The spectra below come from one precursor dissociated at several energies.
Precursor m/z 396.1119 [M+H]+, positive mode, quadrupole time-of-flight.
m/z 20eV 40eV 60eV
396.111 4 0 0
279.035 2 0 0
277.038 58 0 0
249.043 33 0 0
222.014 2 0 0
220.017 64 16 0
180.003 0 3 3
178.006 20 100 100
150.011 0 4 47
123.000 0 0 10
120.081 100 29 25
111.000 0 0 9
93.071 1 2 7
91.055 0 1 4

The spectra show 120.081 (C8H10N+) as the strongest signal at low energy, with 178.006 (C9H5ClNO+) taking its place at high energy.
1. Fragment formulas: 277.038 C13H10ClN2O3+; 249.043 C12H10ClN2O2+; 220.017 C11H7ClNO2+; 178.006 C9H5ClNO+; 150.011 C8H5ClN+; 120.081 C8H10N+
2. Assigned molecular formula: C21H18ClN3O3
3. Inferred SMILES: Cc1onc(-c2ccccc2Cl)c1C(=O)NCC(=O)N1Cc2ccccc2C1
